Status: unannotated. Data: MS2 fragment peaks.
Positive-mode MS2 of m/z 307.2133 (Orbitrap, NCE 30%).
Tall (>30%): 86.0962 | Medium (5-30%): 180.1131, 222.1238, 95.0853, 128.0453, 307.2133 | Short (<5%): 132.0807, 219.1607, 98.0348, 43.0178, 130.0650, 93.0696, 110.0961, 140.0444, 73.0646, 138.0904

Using [M+H]+, the arithmetic 307.2133 - 1.0073 gives 306.2060 Da for M.
The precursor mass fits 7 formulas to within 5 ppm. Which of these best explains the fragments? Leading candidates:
C9H26N10S -0.8 ppm, 71%
C16H26N4O2 +1.5 ppm, 99%
C13H27FN4O3 -2.3 ppm, 62%
C14H31N2O3P -3.9 ppm, 62%
C11H27ClN8 +4.3 ppm, 72%
For C16H26N4O2, m/z 128.0453 corresponds to C4H6N3O2+; C11H27ClN8 offers no such fragment.
C16H26N4O2 was retained as the molecular formula: +1.5 ppm, RDBE 6, best fragment agreement.
Main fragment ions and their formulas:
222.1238 C11H16N3O2+, loss of piperidine (C5H11N)
219.1607 C12H19N4+, loss of C4H8O2
180.1131 C9H14N3O+, loss of C7H13NO
128.0453 C4H6N3O2+, loss of C12H21N
95.0853 C7H11+, loss of C9H16N4O2
86.0962 C5H12N+, loss of C11H15N3O2
Output: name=5-methyl-N-{[1-(piperidin-1-yl)cyclohexyl]methyl}-1,2,4-oxadiazole-3-carboxamide; formula=C16H26N4O2; smiles=Cc1nc(C(=O)NCC2(N3CCCCC3)CCCCC2)no1
